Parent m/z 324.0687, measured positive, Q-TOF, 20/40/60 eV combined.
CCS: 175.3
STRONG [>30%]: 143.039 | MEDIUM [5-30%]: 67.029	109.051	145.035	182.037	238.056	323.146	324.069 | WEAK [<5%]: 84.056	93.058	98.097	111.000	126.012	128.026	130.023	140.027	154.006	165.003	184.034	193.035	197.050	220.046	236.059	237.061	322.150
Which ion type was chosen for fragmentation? [M+H]+. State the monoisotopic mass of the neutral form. 323.0608. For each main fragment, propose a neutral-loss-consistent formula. 197.050 C7H9N4OS+, 182.037 C9H9ClNO+, 143.039 C4H7N4S+, 128.026 C6H7ClN+, 109.051 C4H5N4+. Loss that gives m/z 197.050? C6H6ClN. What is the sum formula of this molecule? C13H14ClN5OS. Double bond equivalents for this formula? 9. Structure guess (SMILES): Nc1cc(N)nc(SCCC(=O)Nc2cccc(Cl)c2)n1.
